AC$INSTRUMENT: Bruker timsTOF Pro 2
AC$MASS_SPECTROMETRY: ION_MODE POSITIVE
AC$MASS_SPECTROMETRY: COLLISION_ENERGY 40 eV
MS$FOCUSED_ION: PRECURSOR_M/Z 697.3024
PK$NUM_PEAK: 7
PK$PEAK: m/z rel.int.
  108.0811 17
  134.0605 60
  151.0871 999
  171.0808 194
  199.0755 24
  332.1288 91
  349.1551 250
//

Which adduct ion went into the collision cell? [2M+H]+
Neutral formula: C21H20N2O3
Main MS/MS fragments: 349.1551 C21H21N2O3+, 332.1288 C21H18NO3+, 171.0808 C12H11O+, 151.0871 C8H11N2O+, 134.0605 C8H8NO+
Structure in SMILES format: c1(NC(=O)Cc2cccc3ccc(OC)cc23)ccc(C(N)=O)c(C)c1
Give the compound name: 4-[2-(7-methoxynaphthalen-1-yl)acetamido]-2-methylbenzamide
